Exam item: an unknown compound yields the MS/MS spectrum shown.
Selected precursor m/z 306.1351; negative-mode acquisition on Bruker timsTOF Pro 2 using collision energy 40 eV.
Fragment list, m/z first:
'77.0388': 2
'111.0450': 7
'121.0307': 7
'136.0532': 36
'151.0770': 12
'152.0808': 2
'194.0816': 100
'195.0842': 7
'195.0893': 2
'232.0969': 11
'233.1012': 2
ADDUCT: [M-H]-
FORMULA: C16H21NO5
SMILES: COc1cc(C(=O)NC(CC(=O)O)C2CC2)cc(OC)c1C
